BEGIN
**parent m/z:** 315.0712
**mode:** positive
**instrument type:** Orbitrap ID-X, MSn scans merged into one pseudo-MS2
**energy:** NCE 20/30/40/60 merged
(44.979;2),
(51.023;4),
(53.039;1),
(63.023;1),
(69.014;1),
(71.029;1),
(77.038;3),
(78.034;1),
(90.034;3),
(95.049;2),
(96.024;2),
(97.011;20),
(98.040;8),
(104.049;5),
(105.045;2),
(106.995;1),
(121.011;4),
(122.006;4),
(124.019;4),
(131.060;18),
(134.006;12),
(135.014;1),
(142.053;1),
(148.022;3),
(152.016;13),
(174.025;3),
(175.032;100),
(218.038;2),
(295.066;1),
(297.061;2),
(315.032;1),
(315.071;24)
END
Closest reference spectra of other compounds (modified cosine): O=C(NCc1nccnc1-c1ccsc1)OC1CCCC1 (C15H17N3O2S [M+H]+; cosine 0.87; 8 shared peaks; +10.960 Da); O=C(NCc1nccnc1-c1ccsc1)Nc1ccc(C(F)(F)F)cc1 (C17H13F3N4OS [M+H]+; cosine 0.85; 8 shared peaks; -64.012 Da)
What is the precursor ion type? [M+H]+
Neutral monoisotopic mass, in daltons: 314.0638
Formulas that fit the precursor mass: C15H11FN4OS (+0.5 ppm), C10H14F3N2O4P (-1.3 ppm), C17H15ClN2S (-1.7 ppm), C8H14F4O8 (+4.6 ppm); 35 CHNOPSFCl formulas within 5 ppm
Formula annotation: C15H11FN4OS
Formula, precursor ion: C15H12FN4OS+
Enter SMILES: O=C(NCc1nccnc1-c1cccs1)c1ccncc1F
